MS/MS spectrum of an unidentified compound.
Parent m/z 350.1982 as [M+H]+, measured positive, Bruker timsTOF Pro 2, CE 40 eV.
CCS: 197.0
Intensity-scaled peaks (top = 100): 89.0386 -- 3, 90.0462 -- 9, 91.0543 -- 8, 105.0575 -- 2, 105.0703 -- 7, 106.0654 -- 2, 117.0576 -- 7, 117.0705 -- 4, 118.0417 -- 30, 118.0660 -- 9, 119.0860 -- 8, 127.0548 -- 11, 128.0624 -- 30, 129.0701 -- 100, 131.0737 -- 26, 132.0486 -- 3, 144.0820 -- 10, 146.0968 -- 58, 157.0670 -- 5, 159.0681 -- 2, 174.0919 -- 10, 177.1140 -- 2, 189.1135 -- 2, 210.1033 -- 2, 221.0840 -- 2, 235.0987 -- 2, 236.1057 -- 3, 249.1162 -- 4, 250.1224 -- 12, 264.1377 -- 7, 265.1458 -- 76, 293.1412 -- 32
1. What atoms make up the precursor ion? C20H24N5O+
2. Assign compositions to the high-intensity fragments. 293.1412 C17H17N4O+; 265.1458 C16H17N4+; 146.0968 C10H12N+
3. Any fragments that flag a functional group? 91.0543 = benzyl/tropylium
4. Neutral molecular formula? C20H23N5O
5. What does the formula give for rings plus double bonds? 12
6. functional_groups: amide; nitrile; benzene ring
7. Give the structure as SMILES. CCc1nnc(NCc2ccc(C(=O)NC3CC3)cc2)c(C#N)c1CC
